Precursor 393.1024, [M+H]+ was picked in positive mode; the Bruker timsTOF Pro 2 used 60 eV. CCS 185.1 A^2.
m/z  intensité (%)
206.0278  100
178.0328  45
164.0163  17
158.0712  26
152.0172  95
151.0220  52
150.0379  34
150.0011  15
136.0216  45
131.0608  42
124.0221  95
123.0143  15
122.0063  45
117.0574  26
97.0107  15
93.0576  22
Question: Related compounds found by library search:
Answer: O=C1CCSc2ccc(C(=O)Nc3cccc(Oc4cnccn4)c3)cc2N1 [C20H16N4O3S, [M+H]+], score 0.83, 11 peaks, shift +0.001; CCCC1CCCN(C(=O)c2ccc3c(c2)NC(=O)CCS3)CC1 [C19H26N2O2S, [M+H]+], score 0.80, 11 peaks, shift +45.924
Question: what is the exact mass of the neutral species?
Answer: 392.0943
Question: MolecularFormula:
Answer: C20H16N4O3S
Question: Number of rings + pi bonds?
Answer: 15
Question: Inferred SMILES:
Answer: O=C1CCSc2ccc(C(=O)Nc3ccc(Oc4cnccn4)cc3)cc2N1
